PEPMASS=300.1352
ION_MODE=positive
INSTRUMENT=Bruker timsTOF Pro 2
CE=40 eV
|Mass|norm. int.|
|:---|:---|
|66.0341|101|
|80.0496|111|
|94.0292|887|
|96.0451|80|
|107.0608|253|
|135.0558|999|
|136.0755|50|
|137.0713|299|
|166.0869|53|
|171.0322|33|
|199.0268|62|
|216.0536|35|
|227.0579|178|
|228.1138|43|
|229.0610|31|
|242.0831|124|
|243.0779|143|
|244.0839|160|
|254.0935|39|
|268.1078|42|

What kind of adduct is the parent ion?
[M+H]+
Empirical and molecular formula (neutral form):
C16H17N3O3
Predicted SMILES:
COc1ccc2c(c1)N(C(=O)c1cnc(C)nc1C)CCO2
Proper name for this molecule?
4-(2,4-dimethylpyrimidine-5-carbonyl)-6-methoxy-3,4-dihydro-2H-1,4-benzoxazine
